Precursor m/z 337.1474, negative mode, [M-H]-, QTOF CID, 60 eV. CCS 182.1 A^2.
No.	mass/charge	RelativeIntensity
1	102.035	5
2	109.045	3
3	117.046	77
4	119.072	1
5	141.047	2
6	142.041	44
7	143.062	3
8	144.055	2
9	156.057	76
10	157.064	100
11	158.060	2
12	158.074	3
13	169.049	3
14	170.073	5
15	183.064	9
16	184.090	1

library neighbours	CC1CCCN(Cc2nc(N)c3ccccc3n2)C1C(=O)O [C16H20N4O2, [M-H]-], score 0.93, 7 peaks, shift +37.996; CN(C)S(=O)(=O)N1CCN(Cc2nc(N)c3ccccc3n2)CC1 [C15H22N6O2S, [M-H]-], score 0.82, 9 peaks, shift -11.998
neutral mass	338.1543
candidate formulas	C19H19FN4O (+1.1 ppm), C19H22N4S (-5.4 ppm), C15H28Cl2N2O2 (+5.6 ppm), C16H25F3O2S (+5.7 ppm); 49 CHNOPSFCl formulas within 10 ppm
formula	C19H19FN4O
fragments	157.064 C11H9O-, 156.057 C9H6N3-, 142.041 C8H4N3-
smiles	Nc1nc(CN2CCOC(c3ccc(F)cc3)C2)nc2ccccc12
